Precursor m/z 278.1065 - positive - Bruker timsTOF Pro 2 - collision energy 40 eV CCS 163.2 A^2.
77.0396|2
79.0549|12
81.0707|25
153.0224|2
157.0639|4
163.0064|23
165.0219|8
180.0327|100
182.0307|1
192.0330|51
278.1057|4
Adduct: [M+H]+
Candidate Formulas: C6H18Cl2FN7 (+2.7 ppm), C7H15F4N5S (+2.9 ppm), C14H16ClN3O (+3.7 ppm); 25 CHNOPSFCl formulas within 10 ppm
Formula: C14H16ClN3O
Fragments: 192.0330 C9H7ClN3+, 180.0327 C8H7ClN3+, 163.0064 C8H4ClN2+, 81.0707 C6H9+, 79.0549 C6H7+
Smiles: Clc1ccc2c(NC3CCCOCC3)ncnc2c1
